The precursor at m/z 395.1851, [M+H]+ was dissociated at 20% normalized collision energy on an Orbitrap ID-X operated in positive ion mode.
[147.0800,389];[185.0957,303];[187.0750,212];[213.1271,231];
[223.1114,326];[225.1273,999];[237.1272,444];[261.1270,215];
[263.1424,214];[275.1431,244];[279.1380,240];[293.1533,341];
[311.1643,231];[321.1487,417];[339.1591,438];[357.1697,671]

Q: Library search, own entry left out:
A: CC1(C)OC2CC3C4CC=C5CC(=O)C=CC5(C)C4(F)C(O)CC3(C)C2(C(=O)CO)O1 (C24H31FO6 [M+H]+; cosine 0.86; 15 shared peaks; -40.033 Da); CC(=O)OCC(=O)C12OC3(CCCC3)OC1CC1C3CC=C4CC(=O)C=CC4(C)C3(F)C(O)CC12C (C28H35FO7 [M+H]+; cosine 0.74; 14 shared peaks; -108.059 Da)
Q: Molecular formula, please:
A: C21H27FO6
Q: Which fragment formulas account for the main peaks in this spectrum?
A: 357.1697 C21H25O5+; 237.1272 C17H17O+; 225.1273 C16H17O+
Q: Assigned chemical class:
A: Steroids and steroid derivatives / Hydroxysteroids
Q: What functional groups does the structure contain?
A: ketone, alcohol, steroid-type tetracycle
Q: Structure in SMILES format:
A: CC12C=CC(=O)C=C1CCC1C3CC(O)C(O)(C(=O)CO)C3(C)CC(O)C12F
Q: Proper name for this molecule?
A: triamcinolone
